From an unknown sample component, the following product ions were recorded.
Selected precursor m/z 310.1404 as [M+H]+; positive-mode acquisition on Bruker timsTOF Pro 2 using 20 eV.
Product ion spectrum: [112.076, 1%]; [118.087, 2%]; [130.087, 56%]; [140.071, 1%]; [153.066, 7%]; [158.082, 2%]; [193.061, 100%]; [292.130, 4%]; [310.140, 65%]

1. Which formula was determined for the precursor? C14H20N3O5+
2. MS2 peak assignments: 193.061 C9H9N2O3+; 153.066 C7H9N2O2+; 130.087 C6H12NO2+
3. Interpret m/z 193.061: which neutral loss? C5H11NO2
4. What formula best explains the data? C14H19N3O5
5. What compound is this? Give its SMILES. COC(=O)c1cccc(NC(=O)CN2CC(O)CC(O)C2)n1
